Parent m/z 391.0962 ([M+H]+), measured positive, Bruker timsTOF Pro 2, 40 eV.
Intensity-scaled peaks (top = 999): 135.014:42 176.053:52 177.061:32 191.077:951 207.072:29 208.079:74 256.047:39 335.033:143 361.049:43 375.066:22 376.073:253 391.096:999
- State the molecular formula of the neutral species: C16H20F2N2O3S2
- Structure, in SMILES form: CC(C)(C)c1nc2ccc(S(=O)(=O)N3CCOC(C(F)F)C3)cc2s1
